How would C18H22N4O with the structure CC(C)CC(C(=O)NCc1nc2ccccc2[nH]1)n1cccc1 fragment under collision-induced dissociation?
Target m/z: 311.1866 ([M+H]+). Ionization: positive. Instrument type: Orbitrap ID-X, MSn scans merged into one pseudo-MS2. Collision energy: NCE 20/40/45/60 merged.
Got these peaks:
41.0386   15.0 <C3H5+>
43.0542   12.0 <C3H7+>
51.0229   69.9 <C4H3+>
53.0385   18.0
67.0541   11.0 <C5H7+>
77.0384   54.3 <C6H5+>
80.0492   57.5 <C5H6N+>
94.0649   74.4 <C6H8N+>
95.0490   33.7 <C6H7O+>
104.0493   88.8 <C7H6N+>
105.0446   12.2 <C6H5N2+>
119.0601   9.4 <C7H7N2+>
120.0805   8.2 <C8H10N+>
131.0601   100.0 <C8H7N2+>
136.1118   23.5 <C9H14N+>
311.1866   45.0 <C18H23N4O+>
